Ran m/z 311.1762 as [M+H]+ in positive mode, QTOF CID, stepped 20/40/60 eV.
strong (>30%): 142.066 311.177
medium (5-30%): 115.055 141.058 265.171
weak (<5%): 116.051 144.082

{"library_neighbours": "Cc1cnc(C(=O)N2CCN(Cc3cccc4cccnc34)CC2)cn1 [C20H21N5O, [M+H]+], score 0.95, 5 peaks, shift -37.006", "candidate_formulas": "C14H25F3N2S (-0.4 ppm), C19H22N2O2 (+2.6 ppm), C18H27ClO2 (-3.3 ppm), C13H27ClN2O4 (+9.6 ppm); 25 CHNOPSFCl formulas within 10 ppm", "formula": "C19H22N2O2", "fragments": "265.171 C18H21N2+, 142.066 C10H8N+, 141.058 C10H7N+", "smiles": "O=C(O)C1CC2CCCCC2N1Cc1cccc2cccnc12"}
